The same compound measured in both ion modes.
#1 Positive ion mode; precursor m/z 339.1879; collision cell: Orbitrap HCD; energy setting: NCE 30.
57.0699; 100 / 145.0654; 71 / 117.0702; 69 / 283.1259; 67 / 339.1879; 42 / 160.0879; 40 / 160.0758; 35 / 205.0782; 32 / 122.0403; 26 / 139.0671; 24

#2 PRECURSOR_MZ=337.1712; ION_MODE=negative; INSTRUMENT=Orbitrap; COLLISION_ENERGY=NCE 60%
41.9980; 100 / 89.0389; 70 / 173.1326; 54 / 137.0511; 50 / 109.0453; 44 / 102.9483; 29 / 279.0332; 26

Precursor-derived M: 338.1806 from 339.1879 as [M+H]+, 338.1785 from 337.1712 as [M-H]-.
{"formula": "C21H23FN2O", "fragments": "from the [M-H]- precursor, 173.1326 C13H17-, 137.0511 C7H6FN2-, 89.0389 C7H5-, 41.9980 CNO-", "smiles": "CC(C)(C)c1ccc(C2CC2C(=O)NN=Cc2cccc(F)c2)cc1"}
